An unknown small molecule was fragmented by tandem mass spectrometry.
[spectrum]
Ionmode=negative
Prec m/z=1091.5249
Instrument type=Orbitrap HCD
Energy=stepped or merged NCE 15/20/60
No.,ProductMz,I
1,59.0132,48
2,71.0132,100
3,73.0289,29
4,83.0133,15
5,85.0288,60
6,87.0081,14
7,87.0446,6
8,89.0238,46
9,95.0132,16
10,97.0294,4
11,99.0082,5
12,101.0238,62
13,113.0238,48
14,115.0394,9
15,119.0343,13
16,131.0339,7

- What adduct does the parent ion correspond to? [M+HCOO]-
- Fragment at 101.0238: C4H5O3-
- Class-specific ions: 113.0238 = hexuronic-acid or hexose ring fragment, 59.0132 = acetate or sugar cross-ring ion
- What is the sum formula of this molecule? C51H82O22
- Count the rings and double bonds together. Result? 11
- State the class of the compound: Lipids and lipid-like molecules > Steroids and steroid derivatives
- From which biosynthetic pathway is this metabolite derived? Terpenoids > Steroids
- Structure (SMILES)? CC1=C(CCC(C)COC2OC(CO)C(O)C(O)C2O)OC2CC3C4CC=C5CC(OC6OC(CO)C(O)C(OC7OC(CO)C(O)C(O)C7O)C6OC6OC(C)C(O)C(O)C6O)CCC5(C)C4CCC3(C)C12
- Which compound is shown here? Pseudoprotogracillin
- Known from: Dioscorea futschauensis
